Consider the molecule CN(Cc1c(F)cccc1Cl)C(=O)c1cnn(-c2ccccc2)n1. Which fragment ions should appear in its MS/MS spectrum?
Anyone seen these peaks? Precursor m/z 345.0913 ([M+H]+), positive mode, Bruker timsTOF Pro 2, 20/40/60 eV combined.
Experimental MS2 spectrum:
107.030 (5, C7H4F+), 108.037 (3, C7H5F+), 143.006 (100, C7H5ClF+), 172.052 (6), 288.070 (4), 345.093 (6, C17H15ClFN4O+)
Collision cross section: 176.6
